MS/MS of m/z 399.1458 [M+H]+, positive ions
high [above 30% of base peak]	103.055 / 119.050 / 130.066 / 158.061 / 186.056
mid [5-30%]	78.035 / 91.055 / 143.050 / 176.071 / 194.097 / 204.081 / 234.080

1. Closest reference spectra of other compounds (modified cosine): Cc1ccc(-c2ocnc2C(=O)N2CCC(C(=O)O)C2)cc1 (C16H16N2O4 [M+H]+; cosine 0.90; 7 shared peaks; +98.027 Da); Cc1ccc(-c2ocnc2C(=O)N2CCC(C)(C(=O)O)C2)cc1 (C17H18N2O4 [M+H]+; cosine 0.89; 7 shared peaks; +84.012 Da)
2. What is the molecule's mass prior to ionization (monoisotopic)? 398.1379
3. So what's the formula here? C23H18N4O3
4. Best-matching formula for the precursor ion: C23H19N4O3+
5. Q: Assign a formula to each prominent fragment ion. 186.056 C11H8NO2+, 158.061 C10H8NO+, 130.066 C9H8N+
6. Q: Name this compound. 5-(4-methylphenyl)-N-{3-[(pyridin-2-yl)carbamoyl]phenyl}-1,3-oxazole-4-carboxamide
7. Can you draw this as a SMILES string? Cc1ccc(-c2ocnc2C(=O)Nc2cccc(C(=O)Nc3ccccn3)c2)cc1
8. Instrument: Bruker timsTOF Pro 2
9. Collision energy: 60 eV
10. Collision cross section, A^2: 203.4
